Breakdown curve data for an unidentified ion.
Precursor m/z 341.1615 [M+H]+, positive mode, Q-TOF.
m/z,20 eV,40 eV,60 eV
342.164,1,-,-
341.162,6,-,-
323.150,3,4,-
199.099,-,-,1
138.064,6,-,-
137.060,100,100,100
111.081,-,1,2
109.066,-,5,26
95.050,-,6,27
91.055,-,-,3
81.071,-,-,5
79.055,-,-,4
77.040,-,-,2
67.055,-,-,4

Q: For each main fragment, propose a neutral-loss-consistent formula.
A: 137.060 C8H9O2+, 109.066 C7H9O+, 95.050 C6H7O+
Q: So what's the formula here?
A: C18H20N4O3
Q: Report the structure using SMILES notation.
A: Cc1oc(C)c(C(=O)Nc2cccc(OCCn3cncn3)c2)c1C
